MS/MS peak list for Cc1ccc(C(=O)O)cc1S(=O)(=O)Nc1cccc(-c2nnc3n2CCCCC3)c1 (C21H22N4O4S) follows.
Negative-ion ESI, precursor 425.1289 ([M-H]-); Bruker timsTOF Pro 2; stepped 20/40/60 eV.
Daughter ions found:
moz: [425.1295,381.1397,317.1768,227.1304,226.1224,172.0756,155.0174,117.0463]
intensity: [0.97,0.41,0.08,1.00,0.12,0.05,0.03,0.06]
ion: ["C21H21N4O4S-","C20H21N4O2S-",null,"C13H15N4-",null,null,"C7H7O2S-","C7H5N2-"]
